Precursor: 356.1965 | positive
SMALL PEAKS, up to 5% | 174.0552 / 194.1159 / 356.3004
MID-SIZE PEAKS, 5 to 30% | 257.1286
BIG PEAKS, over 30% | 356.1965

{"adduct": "[M+H]+", "candidate_formulas": "C20H25N3O3 (-1.0 ppm), C11H27FN7O3P (-1.3 ppm), C20H28ClF2N (+3.9 ppm); 20 CHNOPSFCl formulas within 5 ppm", "formula": "C20H25N3O3", "groups": "lactam; imide; tertiary amine; benzene ring; piperidine", "smiles": "O=C1c2ccccc2C(=O)N1CCN1CCCC(N2CCCCC2=O)C1", "name": "2-(2-{2-oxo-[1,3'-bipiperidin]-1'-yl}ethyl)-2,3-dihydro-1H-isoindole-1,3-dione", "instrument": "Orbitrap ID-X", "collision_energy": "20% (normalized)"}
